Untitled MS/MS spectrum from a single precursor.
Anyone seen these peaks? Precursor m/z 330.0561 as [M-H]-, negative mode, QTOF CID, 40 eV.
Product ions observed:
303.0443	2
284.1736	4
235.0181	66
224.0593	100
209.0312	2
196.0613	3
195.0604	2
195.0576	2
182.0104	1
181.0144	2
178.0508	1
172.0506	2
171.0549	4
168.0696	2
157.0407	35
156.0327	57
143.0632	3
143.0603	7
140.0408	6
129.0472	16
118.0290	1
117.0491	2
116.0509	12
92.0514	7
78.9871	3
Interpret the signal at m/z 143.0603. C9H7N2-. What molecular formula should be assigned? C15H13N3O4S. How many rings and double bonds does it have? 11. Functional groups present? amide, sulfone, benzene ring, furan, pyrazole. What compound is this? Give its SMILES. CS(=O)(=O)c1ccccc1-n1cc(NC(=O)c2ccco2)cn1.
